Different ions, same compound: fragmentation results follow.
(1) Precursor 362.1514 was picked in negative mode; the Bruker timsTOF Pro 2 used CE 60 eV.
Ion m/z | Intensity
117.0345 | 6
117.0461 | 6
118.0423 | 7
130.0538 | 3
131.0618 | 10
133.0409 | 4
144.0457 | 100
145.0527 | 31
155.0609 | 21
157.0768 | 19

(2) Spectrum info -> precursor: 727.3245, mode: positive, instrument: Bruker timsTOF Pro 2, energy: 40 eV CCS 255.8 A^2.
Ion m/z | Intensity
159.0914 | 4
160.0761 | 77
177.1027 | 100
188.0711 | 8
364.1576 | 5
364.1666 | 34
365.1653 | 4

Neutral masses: 363.1587 from 362.1514 as [M-H]-, 363.1586 from 727.3245 as [2M+H]+.
Question: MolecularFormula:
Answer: C21H21N3O3
Question: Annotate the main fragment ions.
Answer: from the [2M+H]+ precursor, 364.1666 C21H22N3O3+, 188.0711 C11H10NO2+, 177.1027 C10H13N2O+, 160.0761 C10H10NO+, 159.0914 C10H11N2+
Question: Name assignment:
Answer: 2-(5-methoxy-1H-indol-3-yl)-N-[2-(2-oxopyrrolidin-1-yl)phenyl]acetamide
Question: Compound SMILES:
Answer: COc1ccc2[nH]cc(CC(=O)Nc3ccccc3N3CCCC3=O)c2c1
